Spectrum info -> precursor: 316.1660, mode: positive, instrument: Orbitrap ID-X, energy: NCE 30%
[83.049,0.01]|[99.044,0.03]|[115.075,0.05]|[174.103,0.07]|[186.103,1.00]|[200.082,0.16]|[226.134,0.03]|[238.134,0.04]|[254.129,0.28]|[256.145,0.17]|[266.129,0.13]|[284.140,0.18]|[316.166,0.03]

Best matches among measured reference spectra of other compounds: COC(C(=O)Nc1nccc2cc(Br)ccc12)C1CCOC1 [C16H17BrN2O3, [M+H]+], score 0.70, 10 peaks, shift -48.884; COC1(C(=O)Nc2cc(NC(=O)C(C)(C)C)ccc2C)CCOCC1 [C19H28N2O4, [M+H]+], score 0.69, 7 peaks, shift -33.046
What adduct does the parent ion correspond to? [M+H]+
Neutral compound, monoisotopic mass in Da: 315.1583
Possible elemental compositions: C17H21N3O3 (+1.4 ppm), C12H22ClN7O (+4.1 ppm), C11H22N7O2P (+4.6 ppm); 17 CHNOPSFCl formulas within 5 ppm
What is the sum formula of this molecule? C17H21N3O3
What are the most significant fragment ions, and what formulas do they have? 284.140 C16H18N3O2+; 256.145 C15H18N3O+; 254.129 C15H16N3O+; 200.082 C11H10N3O+; 186.103 C11H12N3+
Calc. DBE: 9
Which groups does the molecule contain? amide, methoxy, benzene ring, pyrazole
Translate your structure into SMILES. COC1(C(=O)Nc2cc(C)n(-c3ccccc3)n2)CCOCC1
